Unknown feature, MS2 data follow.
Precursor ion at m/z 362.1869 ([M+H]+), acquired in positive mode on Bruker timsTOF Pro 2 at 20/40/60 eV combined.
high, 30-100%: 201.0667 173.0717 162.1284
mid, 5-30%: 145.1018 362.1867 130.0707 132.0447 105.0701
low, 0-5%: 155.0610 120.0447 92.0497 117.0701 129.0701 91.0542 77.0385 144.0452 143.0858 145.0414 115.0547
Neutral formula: C22H23N3O2. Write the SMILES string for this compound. Cc1ccc(C2CCCN2C(=O)CCc2nc3ccccc3c(=O)[nH]2)cc1.
